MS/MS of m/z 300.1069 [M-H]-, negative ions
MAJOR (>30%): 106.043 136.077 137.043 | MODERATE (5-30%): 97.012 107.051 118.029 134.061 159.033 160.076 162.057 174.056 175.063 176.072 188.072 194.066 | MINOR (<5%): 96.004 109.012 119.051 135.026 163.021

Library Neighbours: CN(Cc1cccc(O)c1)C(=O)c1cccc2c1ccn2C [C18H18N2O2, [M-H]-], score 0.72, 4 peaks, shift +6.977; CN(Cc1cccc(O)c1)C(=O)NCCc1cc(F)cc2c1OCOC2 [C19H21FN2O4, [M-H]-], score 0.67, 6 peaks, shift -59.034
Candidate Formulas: C17H19NO2S (+1.7 ppm), C7H17F2N7O2S (+3.1 ppm), C11H24ClNO4S (+9.0 ppm); 37 CHNOPSFCl formulas within 10 ppm
Formula: C17H19NO2S
Fragments: 137.043 C8H9S-, 136.077 C8H10NO-, 106.043 C7H6O-
Groups: amide; phenol; benzene ring; thiophene
Smiles: c1c(O)cccc1CN(C)C(=O)C1CC1c1ccc(C)s1
Name: N-[(3-hydroxyphenyl)methyl]-N-methyl-2-(5-methylthiophen-2-yl)cyclopropane-1-carboxamide
Instrument: Bruker timsTOF Pro 2
Collision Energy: 40 eV
Ccs: 176.6
